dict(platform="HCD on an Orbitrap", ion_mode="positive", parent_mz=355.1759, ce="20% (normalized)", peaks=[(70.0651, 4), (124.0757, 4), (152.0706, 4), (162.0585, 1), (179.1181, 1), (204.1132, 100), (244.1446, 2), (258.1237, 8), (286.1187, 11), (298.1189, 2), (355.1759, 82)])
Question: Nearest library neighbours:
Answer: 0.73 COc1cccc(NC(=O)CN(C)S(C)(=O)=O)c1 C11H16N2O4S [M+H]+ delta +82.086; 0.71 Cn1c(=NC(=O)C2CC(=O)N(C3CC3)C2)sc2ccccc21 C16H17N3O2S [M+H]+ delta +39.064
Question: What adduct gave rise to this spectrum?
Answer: [M+H]+
Question: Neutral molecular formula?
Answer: C19H22N4O3
Question: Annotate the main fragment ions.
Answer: 286.1187 C15H16N3O3+; 258.1237 C14H16N3O2+; 204.1132 C11H14N3O+; 124.0757 C7H10NO+; 70.0651 C4H8N+
Question: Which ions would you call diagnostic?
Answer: 70.0651 = pyrrolinium (proline/pyrrolidine immonium)
Question: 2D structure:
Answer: CC1CCCc2cc(-c3noc(C4CC(=O)N(C5CC5)C4)n3)c(=O)[nH]c21
